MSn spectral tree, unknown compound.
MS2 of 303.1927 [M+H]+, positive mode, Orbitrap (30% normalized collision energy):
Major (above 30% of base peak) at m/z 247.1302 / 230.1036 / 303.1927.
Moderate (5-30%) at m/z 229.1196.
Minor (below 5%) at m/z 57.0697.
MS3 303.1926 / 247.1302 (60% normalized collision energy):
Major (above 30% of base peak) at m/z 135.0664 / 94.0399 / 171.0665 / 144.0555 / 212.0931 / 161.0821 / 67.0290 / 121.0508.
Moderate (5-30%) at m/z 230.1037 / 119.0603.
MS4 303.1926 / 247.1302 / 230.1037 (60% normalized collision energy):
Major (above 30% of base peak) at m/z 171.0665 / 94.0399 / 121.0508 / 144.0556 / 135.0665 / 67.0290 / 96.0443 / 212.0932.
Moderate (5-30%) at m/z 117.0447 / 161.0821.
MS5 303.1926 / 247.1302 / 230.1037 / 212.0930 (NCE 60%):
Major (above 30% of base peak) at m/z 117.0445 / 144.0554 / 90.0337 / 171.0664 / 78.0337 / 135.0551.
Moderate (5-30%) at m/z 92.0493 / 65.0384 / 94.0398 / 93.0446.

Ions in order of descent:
C15H23N6O+, minus C4H8 gives C11H15N6O+, minus H3N gives C11H12N5O+, minus H2O gives C11H10N5+
Q: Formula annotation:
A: C15H22N6O
Q: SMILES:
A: n1ccn2c(C)nnc2c1N1CCC(C(=O)NC(C)(C)C)C1
Q: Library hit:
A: N-tert-butyl-1-{3-methyl-[1,2,4]triazolo[4,3-a]pyrazin-8-yl}pyrrolidine-3-carboxamide
